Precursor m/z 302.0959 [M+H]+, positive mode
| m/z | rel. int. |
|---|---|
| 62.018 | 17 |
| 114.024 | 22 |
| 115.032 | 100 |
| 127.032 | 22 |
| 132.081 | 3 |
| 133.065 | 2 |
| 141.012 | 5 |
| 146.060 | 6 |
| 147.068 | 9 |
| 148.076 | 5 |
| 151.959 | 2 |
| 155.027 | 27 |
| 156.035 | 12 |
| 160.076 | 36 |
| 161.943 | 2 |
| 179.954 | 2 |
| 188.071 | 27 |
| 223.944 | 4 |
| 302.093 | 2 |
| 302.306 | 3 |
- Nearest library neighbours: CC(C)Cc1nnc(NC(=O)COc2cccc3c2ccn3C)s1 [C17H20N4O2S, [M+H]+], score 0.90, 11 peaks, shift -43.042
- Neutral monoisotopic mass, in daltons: 301.0885
- Determine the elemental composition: C15H15N3O2S
- What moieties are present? amide, benzene ring, indole, thiazole
- 2D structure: Cc1cnc(NC(=O)COc2cccc3c2ccn3C)s1
- Which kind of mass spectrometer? Orbitrap ID-X
- Collision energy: 30% (normalized)
